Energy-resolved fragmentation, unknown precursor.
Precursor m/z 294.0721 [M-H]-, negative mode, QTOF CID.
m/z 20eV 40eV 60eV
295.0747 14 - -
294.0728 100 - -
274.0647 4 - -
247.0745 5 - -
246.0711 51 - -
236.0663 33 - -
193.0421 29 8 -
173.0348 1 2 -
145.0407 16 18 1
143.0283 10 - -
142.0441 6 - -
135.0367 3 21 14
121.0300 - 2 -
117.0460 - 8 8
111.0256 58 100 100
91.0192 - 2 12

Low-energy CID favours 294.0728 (C13H13FN3O2S-), whereas high-energy CID favours 111.0256 (C6H4FO-).
fragments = 246.0711 C12H12N3OS-; 236.0663 C11H11FN3S-; 111.0256 C6H4FO-; 91.0192 C6H3O-
formula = C13H14FN3O2S
smiles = CC(C)c1nnc(NC(=O)COc2ccccc2F)s1
